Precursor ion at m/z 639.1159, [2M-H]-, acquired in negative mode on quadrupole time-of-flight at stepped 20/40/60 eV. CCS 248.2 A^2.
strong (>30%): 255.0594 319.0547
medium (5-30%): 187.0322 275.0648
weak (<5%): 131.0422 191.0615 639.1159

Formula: C12H11F3N2O5
Smiles: O=C(O)c1ccc(C(=O)NC2CCN(CC(F)(F)F)C2=O)o1
Name: 5-{[2-oxo-1-(2,2,2-trifluoroethyl)pyrrolidin-3-yl]carbamoyl}furan-2-carboxylic acid
